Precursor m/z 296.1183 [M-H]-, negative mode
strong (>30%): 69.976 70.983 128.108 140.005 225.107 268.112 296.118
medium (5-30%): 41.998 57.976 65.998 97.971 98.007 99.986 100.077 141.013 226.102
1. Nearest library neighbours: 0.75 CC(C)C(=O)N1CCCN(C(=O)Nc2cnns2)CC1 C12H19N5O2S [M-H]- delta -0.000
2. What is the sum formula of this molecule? C12H19N5O2S
3. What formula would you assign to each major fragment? 128.108 C7H14NO-, 69.976 C2NS-, 41.998 CNO-
4. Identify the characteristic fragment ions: 41.998 = cyanate
5. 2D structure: CC(C)(C)C(=O)N1CCN(C(=O)Nc2cnns2)CC1
6. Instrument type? Orbitrap ID-X, MSn scans merged into one pseudo-MS2
7. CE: NCE 20/30/40/60 merged
